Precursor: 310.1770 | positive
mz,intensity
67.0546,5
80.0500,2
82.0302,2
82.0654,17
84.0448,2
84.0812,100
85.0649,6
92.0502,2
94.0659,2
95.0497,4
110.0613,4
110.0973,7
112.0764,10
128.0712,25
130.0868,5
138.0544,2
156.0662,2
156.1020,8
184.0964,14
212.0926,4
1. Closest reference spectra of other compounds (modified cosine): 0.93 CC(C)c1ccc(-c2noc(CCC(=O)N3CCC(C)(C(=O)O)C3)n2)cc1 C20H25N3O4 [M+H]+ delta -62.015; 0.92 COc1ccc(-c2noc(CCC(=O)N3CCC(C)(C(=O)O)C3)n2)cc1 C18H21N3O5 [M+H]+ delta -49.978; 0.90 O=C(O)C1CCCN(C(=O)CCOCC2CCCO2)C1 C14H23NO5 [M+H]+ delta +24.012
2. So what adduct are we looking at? [M+H]+
3. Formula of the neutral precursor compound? C15H23N3O4
4. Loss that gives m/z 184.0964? C6H10N2O
5. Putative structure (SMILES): CC1(C(=O)O)CCN(C(=O)CCc2nc(C(C)(C)C)no2)C1
6. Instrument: Bruker timsTOF Pro 2
7. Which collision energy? 60 eV
8. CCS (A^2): 175.9
